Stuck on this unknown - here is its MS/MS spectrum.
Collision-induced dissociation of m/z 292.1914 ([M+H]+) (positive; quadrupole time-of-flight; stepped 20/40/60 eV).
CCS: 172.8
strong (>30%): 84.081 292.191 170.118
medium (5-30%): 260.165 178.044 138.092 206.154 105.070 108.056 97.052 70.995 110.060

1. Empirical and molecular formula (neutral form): C17H25NO3
2. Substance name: 1-[4-(2,6-dimethylphenoxy)piperidin-1-yl]-3-methoxypropan-1-one
3. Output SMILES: COCCC(=O)N1CCC(Oc2c(C)cccc2C)CC1
